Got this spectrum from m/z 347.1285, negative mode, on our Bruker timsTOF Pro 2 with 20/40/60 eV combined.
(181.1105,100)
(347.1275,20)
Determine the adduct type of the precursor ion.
[M-H]-
Give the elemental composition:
C17H21ClN4O2
Top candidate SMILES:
Cc1nnc(C2OCCC2CNC(=O)Cc2cccc(C)c2Cl)[nH]1
